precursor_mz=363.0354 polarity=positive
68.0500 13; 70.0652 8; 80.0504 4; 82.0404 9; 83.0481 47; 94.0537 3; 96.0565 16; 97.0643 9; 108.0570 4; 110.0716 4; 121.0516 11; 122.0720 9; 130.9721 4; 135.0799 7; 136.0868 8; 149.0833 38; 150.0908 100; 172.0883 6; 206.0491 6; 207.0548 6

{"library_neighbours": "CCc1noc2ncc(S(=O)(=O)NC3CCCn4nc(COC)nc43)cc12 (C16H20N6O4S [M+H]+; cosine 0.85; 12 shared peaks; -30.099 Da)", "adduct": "[M+H]+", "candidate_formulas": "C12H15ClN4O3S2 (+2.0 ppm), C9H15FN2O8S2 (+7.6 ppm), C9H16ClF4O6P (-7.7 ppm); 174 CHNOPSFCl formulas within 10 ppm", "formula": "C12H15ClN4O3S2", "groups": "methoxy; sulfonamide; thiophene; aryl chloride", "smiles": "COCc1nc2n(n1)CCCC2NS(=O)(=O)c1ccc(Cl)s1", "instrument": "Bruker timsTOF Pro 2", "collision_energy": "60 eV", "ccs": "177.7"}
